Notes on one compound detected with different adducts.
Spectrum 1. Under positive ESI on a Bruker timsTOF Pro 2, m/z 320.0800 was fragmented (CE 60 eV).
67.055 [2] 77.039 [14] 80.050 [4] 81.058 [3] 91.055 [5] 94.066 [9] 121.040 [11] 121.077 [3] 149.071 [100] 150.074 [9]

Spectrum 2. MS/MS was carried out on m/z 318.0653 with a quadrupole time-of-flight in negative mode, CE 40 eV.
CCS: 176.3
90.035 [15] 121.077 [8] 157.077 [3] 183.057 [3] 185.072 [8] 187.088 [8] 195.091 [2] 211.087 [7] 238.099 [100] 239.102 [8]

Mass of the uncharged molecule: 319.0727 from 320.0800 as [M+H]+, 319.0726 from 318.0653 as [M-H]-.
Question: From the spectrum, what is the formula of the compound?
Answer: C15H14ClN3O3
Question: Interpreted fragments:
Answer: from the [M+H]+ precursor, 149.071 C8H9N2O+, 121.077 C7H9N2+, 121.040 C6H5N2O+, 94.066 C6H8N+, 77.039 C6H5+
Question: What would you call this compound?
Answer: 3-chloro-5-(4,5,6,7-tetrahydro-1H-indazole-3-amido)benzoic acid
Question: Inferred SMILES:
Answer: O=C(O)c1cc(Cl)cc(NC(=O)c2n[nH]c3c2CCCC3)c1
